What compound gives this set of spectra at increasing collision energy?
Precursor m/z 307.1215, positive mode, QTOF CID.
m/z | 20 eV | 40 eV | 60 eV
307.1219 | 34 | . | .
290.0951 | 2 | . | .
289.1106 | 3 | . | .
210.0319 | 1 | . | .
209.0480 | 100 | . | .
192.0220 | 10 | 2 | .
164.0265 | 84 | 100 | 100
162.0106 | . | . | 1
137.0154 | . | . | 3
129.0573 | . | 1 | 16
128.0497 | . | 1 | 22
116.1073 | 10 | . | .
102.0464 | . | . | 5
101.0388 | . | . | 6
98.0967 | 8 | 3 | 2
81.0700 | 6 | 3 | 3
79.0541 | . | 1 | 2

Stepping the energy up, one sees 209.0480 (C10H10ClN2O+) lose its lead to 164.0265 (C9H7ClN+).
Adduct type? [M+H]+
What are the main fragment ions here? 209.0480 C10H10ClN2O+, 192.0220 C10H7ClNO+, 164.0265 C9H7ClN+, 129.0573 C9H7N+, 128.0497 C9H6N+, 116.1073 C6H14NO+
Neutral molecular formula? C16H19ClN2O2
2D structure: Clc1ccc2[nH]cc(CC(=O)NC3(CO)CCCC3)c2c1
